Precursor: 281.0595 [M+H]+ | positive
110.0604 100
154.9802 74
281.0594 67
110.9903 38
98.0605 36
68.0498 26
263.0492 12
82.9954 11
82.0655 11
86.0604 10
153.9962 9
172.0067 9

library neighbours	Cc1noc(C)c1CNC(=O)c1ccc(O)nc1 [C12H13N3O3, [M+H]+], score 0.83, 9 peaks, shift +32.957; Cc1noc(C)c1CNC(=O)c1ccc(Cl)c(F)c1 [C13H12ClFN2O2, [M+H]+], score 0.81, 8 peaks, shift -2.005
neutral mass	280.0518
formula	C12H12N2O4S
fragments	154.9802 C6H3O3S+; 110.9903 C5H3OS+; 110.0604 C6H8NO+
groups	carboxylic acid; amide; thiophene
smiles	Cc1noc(C)c1CNC(=O)c1ccc(C(=O)O)s1
instrument	Bruker timsTOF Pro 2
collision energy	20/40/60 eV combined
ccs	166.3
